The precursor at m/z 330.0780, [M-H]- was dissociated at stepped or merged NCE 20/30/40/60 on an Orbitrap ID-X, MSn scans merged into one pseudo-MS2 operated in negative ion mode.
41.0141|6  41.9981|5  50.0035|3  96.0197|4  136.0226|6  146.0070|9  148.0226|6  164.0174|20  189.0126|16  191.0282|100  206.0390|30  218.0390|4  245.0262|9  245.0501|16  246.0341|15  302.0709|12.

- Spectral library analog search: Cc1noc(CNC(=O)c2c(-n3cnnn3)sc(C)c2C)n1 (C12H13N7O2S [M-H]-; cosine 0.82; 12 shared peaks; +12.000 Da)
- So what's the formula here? C13H13N7O2S
- Structure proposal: Cc1noc(CNC(=O)c2c(-n3cnnn3)sc3c2CCC3)n1
